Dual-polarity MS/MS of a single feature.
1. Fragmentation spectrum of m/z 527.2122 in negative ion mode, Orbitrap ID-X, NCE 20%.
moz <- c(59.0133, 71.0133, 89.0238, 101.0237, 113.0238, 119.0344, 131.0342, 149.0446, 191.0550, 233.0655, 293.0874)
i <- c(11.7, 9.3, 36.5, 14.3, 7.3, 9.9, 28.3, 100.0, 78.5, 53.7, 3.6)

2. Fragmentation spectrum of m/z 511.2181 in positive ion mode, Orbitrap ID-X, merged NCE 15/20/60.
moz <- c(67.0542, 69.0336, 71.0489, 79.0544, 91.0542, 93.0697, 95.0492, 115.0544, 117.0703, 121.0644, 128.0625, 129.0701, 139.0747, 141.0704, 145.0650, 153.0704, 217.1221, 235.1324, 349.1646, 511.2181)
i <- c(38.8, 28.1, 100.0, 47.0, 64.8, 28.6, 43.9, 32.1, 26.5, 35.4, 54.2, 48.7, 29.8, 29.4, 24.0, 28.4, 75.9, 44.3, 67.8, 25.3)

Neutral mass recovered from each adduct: 528.2195 from 527.2122 as [M-H]-; 528.2214 from 511.2181 as [M+H-H2O]+.
1. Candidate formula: C25H36O12
2. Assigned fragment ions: from the [M-H]- precursor, 233.0655 C9H13O7-, 191.0550 C7H11O6-, 149.0446 C5H9O5-, 131.0342 C5H7O4-, 89.0238 C3H5O3-
3. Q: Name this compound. Coreoside b
4. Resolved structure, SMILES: C(C#CC#CC=CCO)=CCCC(CCO)OC1OC(CO)C(O)C(O)C1OC1OCC(O)C(O)C1O
